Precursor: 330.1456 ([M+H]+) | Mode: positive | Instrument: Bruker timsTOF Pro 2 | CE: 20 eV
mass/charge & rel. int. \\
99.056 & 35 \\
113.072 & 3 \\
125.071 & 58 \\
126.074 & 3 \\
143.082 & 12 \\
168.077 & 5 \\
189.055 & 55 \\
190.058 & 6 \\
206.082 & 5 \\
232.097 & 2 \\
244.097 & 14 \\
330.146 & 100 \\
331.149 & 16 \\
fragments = 189.055 C11H9O3+; 125.071 C6H9N2O+; 99.056 C4H7N2O+
formula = C17H19N3O4
groups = amide, methoxy, urea, benzene ring, furan
smiles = O=C1NCCN1C1CN(C(=O)c2oc3c(OC)cccc3c2C)C1
name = 1-[1-(7-methoxy-3-methyl-1-benzofuran-2-carbonyl)azetidin-3-yl]imidazolidin-2-one
